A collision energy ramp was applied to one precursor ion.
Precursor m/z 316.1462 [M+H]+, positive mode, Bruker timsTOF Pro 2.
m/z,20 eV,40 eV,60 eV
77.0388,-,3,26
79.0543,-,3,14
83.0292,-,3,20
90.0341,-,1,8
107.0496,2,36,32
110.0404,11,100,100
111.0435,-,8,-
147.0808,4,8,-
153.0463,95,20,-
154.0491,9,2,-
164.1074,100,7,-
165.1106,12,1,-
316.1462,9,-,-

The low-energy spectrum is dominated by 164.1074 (C10H14NO+), the high-energy spectrum by 110.0404 (C6H5FN+).
{"fragments": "164.1074 C10H14NO+, 153.0463 C7H6FN2O+, 110.0404 C6H5FN+, 107.0496 C7H7O+, 79.0543 C6H7+, 77.0388 C6H5+", "formula": "C17H18FN3O2", "smiles": "CC1CN(C(=O)NCc2ccc(F)cn2)Cc2ccccc2O1"}
